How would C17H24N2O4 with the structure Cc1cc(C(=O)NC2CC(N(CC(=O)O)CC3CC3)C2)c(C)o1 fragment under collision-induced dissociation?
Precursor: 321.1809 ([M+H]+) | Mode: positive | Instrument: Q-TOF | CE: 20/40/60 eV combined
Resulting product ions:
strong (>30%): 123.0444 192.1024 321.1811
medium (5-30%): 81.0335 267.1342
weak (<5%): 128.0709 182.1178 275.1748
Collision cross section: 185.5
